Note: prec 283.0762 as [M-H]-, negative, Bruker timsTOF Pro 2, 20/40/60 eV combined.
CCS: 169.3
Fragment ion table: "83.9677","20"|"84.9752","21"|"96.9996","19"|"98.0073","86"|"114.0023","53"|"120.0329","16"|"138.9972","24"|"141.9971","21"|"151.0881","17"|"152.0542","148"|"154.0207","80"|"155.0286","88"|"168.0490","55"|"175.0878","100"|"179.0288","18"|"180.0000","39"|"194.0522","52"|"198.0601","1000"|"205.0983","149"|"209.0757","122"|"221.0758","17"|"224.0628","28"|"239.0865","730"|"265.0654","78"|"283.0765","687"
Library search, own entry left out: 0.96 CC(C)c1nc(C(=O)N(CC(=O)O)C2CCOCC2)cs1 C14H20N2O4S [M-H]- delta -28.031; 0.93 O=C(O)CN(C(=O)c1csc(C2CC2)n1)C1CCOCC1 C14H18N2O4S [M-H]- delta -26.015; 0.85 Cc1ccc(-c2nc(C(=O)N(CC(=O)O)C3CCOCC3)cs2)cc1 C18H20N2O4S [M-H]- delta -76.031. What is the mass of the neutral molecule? 284.0831. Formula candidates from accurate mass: C11H14FN4O2P (-1.3 ppm), C12H16N2O4S (+1.4 ppm), C12H16F4OS (-8.2 ppm), C12H13FN2O5 (+9.2 ppm); 43 CHNOPSFCl formulas within 10 ppm. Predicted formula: C12H16N2O4S. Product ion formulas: 265.0654 C12H13N2O3S-; 239.0865 C11H15N2O2S-; 209.0757 C10H13N2OS-; 194.0522 C9H10N2OS-; 155.0286 C6H7N2OS-; 154.0207 C6H6N2OS-; 114.0023 C4H4NOS-; 98.0073 C4H4NS-. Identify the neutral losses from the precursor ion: H2O (water) to 265.0654, CO2 (carbon dioxide) to 239.0865. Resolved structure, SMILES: C(=O)(O)CN(C(=O)c1csc(C)n1)C1CCOCC1.
